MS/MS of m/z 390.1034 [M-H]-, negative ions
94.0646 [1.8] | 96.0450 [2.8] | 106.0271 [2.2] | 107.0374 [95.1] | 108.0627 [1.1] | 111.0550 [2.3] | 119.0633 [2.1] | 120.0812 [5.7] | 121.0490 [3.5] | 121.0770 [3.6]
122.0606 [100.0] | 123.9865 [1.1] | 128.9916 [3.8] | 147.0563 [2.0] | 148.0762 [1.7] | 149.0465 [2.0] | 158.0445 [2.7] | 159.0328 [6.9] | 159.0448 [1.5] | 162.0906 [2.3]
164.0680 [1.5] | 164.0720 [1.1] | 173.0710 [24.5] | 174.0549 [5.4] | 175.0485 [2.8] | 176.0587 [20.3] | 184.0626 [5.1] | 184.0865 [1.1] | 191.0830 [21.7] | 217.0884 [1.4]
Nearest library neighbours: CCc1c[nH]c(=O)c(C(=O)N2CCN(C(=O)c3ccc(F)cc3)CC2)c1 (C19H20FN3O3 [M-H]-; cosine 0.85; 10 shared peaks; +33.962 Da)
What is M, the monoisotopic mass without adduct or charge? 391.1099
Formula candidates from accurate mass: C19H19ClFN3O3 (+2.0 ppm), C12H27ClN3O5PS (+2.4 ppm), C14H20Cl2FN7O (+4.2 ppm), C19H19ClF5N (-5.0 ppm), C20H14FN5O3 (+6.7 ppm); 140 CHNOPSFCl formulas within 10 ppm
Neutral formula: C19H19ClFN3O3
Determine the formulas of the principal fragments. 191.0830 C10H11N2O2-, 174.0549 C10H8NO2-, 173.0710 C10H9N2O-, 128.9916 C6H3ClF-, 122.0606 C7H8NO-
In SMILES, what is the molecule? CCc1c[nH]c(=O)c(C(=O)N2CCN(C(=O)c3c(F)cccc3Cl)CC2)c1
Name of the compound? 3-[4-(2-chloro-6-fluorobenzoyl)piperazine-1-carbonyl]-5-ethyl-1,2-dihydropyridin-2-one
Which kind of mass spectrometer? Bruker timsTOF Pro 2
Which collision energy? 60 eV
Collision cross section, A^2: 196.7
